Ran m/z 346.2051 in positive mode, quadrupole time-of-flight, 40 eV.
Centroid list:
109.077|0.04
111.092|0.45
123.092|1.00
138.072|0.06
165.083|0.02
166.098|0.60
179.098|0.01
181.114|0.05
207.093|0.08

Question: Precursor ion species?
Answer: [M+H]+
Question: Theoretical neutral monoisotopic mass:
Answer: 345.1965
Question: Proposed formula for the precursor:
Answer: C18H25FN5O+
Question: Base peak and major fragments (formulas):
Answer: 207.093 C11H12FN2O+, 166.098 C8H12N3O+, 111.092 C6H11N2+
Question: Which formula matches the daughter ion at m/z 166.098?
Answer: C8H12N3O+
Question: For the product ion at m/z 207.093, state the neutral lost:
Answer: C7H13N3
Question: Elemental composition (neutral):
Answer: C18H24FN5O
Question: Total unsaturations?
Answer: 9
Question: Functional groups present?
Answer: aniline nitrogen, urea, benzene ring, piperazine, pyrazole, aryl fluoride
Question: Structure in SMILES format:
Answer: Cc1nn(C)c(C)c1CNC(=O)N1CCN(c2ccccc2F)CC1
